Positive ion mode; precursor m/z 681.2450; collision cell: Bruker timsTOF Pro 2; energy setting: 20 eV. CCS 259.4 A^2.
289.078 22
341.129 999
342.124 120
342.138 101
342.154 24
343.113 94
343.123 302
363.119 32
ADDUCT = [2M+H]+
FORMULA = C16H21ClN2O4
